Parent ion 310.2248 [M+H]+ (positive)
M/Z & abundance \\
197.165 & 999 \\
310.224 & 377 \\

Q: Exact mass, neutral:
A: 309.2165
Q: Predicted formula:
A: C15H27N5O2
Q: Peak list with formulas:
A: 197.165 C11H21N2O+
Q: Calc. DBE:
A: 5
Q: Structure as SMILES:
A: CC1CN(C2CCOCC2)CCN1Cc1nc(N(C)C)no1
Q: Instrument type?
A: Bruker timsTOF Pro 2
Q: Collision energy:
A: 20 eV
Q: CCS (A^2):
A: 174.6
